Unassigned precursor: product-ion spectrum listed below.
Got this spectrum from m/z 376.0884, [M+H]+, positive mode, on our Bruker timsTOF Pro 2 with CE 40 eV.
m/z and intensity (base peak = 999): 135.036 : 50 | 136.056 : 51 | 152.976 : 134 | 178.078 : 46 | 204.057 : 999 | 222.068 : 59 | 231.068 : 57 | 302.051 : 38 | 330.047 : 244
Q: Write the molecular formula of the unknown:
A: C16H14FN5O3S
Q: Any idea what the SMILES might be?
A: CCOC(=O)c1csc(NC(=O)c2nc(C)n(-c3ccc(F)cc3)n2)n1
Q: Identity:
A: ethyl 2-[1-(4-fluorophenyl)-5-methyl-1H-1,2,4-triazole-3-amido]-1,3-thiazole-4-carboxylate
